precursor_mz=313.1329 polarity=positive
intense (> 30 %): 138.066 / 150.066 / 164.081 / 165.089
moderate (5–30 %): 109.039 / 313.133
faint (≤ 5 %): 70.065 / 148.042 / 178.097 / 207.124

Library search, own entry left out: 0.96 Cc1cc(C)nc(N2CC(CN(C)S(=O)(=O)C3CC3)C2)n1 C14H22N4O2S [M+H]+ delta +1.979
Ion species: [M+H]+
Candidate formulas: C13H20N4O3S (0.0 ppm), C11H14F2N8O (-0.8 ppm), C10H18F2N4O5 (+3.5 ppm), C15H21ClN2O3 (+5.0 ppm); 19 CHNOPSFCl formulas within 5 ppm
Chemical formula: C13H20N4O3S
Precursor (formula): C13H21N4O3S+
Annotate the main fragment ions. 165.089 C8H11N3O+, 164.081 C8H10N3O+, 150.066 C7H8N3O+
Q: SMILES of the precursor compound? COc1ccnc(N2CC(CN(C)S(=O)(=O)C3CC3)C2)n1
Which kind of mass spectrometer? Orbitrap ID-X
CE: NCE 45%
